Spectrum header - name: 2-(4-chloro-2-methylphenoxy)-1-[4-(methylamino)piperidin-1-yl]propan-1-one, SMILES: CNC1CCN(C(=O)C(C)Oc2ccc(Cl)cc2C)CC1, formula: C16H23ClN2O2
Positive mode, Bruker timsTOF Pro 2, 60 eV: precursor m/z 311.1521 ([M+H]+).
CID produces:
High (30-100%): 82.0650 [C5H8N+] / 83.0731 [C5H9N+] / 125.0159 [C7H6Cl+] | Mid (5-30%): 68.0494 [C4H6N+] / 77.0386 [C6H5+] / 84.0809 [C5H10N+] / 89.0389 [C7H5+] / 90.0464 [C7H6+] / 99.0002 [C5H4Cl+] / 105.0717 [C8H9+] / 113.0153 [C6H6Cl+] / 116.0616 [C9H8+] / 134.0721 / 141.0113 [C7H6ClO+] | Low (0-5%): 91.0552 [C7H7+] / 169.0440
Collision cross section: 166.8
